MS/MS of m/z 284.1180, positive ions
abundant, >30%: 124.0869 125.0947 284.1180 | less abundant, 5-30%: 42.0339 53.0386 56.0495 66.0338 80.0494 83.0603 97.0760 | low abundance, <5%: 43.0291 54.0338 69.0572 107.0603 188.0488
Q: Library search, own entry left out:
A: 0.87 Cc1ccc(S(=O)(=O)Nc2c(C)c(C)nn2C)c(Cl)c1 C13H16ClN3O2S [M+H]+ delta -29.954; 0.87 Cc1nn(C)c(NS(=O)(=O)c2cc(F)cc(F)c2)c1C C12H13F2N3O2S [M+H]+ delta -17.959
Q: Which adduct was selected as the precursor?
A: [M+H]+
Q: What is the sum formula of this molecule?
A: C11H17N5O2S
Q: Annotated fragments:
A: 125.0947 C6H11N3+, 124.0869 C6H10N3+, 83.0603 C4H7N2+
Q: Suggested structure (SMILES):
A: Cc1nn(C)c(NS(=O)(=O)c2cnn(CC)c2)c1C
Q: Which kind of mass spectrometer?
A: Orbitrap ID-X, MSn scans merged into one pseudo-MS2
Q: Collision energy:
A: merged NCE 20/30/40/60
